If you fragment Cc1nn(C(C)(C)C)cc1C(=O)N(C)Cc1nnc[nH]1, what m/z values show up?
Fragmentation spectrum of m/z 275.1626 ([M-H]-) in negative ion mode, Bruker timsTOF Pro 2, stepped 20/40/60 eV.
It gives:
mz: 80.037 81.045 137.108 138.067 194.130 275.163
Height: 2 10 50 13 45 100
label: [C4H4N2-] [C4H5N2-] [C8H13N2-] [C6H8N3O-] [C10H16N3O-] [C13H19N6O-]
Collision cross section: 183.9
